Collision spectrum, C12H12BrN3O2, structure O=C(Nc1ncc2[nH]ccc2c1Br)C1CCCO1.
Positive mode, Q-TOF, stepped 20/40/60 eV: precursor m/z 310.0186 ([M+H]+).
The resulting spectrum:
71.0500:11 106.0531:5 116.0370:9 133.0638:16 194.9559:23 211.9821:50 212.9697:2 221.9666:6 237.9608:5 263.9772:4 292.0095:5 310.0188:100
